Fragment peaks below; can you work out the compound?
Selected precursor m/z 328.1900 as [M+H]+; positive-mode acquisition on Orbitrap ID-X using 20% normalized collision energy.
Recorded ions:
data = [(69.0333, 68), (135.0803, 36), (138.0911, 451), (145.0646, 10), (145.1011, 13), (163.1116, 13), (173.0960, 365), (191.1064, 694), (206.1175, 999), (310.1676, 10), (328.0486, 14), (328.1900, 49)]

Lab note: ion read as [M+H]+, so M = 328.1900 - 1.0073 = 327.1827 Da.
The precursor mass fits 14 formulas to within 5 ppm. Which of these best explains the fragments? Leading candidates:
C14H26N5O2P +1.0 ppm, 100%
C20H25NO3 -2.2 ppm, 100%
C13H22FN7O2 +2.5 ppm, 100%
Result: C20H25NO3 (-2.2 ppm, RDBE 9). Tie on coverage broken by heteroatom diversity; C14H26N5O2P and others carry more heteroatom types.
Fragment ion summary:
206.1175 C12H16NO2+, loss of C8H10O
191.1064 C12H15O2+, loss of C8H11NO
173.0960 C12H13O+, loss of C8H13NO2
138.0911 C8H12NO+, loss of C12H14O2
69.0333 C4H5O+, loss of C16H21NO2
Substructure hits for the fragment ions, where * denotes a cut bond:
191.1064 *C(=O)CCCOc1ccc(CC)cc1
138.0911 *Nc1cc(C)ccc1OC
69.0333 *CCCC(*)=O
It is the C20H25NO3 compound drawn as CCc1ccc(OCCCC(=O)Nc2cc(C)ccc2OC)cc1.
